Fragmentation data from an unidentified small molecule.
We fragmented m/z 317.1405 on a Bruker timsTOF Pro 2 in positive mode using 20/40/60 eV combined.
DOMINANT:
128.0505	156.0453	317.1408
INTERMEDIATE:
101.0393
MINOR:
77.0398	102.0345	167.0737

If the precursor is [M+H]+, then M = 317.1405 - 1.0073 = 316.1332 Da.
Formula: C19H16N4O, +2.6 ppm, RDBE 14 (one of 46 candidates at 10 ppm).
What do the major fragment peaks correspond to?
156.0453 C10H6NO+, loss of C9H11N3
128.0505 C9H6N+, loss of C10H11N3O
Identified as c1(C(=O)Nc2nc3ccccc3n2CC)cccc2cccnc12 (molecular formula C19H16N4O).
